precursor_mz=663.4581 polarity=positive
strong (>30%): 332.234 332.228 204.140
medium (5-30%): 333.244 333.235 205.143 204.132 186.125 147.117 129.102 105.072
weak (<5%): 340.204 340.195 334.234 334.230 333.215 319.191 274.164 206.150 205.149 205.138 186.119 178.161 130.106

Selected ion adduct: [2M+H]+. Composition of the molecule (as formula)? C19H29N3O2. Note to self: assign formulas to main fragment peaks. 332.234 C19H30N3O2+, 204.140 C13H18NO+, 105.072 C8H9+. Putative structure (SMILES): CCC(Cc1ccc(C)cc1)N(C)C(=O)NC1CCC(=O)N(C)C1. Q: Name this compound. 3-methyl-1-(1-methyl-6-oxopiperidin-3-yl)-3-[1-(4-methylphenyl)butan-2-yl]urea. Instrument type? Bruker timsTOF Pro 2. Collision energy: 40 eV. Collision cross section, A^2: 259.6.
